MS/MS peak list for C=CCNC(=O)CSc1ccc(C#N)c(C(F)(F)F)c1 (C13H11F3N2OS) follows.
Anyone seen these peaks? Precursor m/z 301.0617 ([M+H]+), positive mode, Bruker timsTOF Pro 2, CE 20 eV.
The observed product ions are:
#peak_mz	Rel. Int.	assignment
98.0595	3	C5H8NO+
99.0675	4	C5H9NO+
196.0020	6	C9H4F2NS+
213.0486	5	C12H9N2S+
216.0094	100	C9H5F3NS+
241.0457	6
253.0595	3	C12H11F2N2S+
281.0547	9	C13H11F2N2OS+
301.0623	72	C13H12F3N2OS+
